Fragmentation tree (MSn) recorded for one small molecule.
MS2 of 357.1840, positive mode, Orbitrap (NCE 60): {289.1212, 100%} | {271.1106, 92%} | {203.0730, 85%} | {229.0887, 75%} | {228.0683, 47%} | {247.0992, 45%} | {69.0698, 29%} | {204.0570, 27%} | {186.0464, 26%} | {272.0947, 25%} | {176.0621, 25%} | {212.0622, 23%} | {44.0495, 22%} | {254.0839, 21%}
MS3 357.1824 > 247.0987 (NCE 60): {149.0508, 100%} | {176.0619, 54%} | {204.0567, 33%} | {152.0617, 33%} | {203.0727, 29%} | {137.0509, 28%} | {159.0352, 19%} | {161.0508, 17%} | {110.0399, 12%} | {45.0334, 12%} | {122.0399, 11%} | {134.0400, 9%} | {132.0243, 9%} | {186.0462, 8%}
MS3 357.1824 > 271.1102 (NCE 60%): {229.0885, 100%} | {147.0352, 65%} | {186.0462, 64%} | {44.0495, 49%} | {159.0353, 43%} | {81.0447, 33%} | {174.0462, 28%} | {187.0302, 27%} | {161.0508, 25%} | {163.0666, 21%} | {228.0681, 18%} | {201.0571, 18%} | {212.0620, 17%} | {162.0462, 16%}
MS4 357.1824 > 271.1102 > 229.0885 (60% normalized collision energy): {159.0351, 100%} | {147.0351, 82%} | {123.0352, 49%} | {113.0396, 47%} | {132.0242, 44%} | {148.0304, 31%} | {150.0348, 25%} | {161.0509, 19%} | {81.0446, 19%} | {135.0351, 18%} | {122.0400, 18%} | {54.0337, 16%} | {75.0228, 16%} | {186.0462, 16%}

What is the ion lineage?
C18H22FN6O+ -(C5H10O)-> C13H12FN6+ -(CH2N2)-> C12H10FN4+
Question: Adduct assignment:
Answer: [M+H]+
Question: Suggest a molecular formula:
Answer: C18H21FN6O
Question: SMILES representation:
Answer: OCCNc1nc(NC2CCCC2)nc2c1cnn2-c1ccc(F)cc1
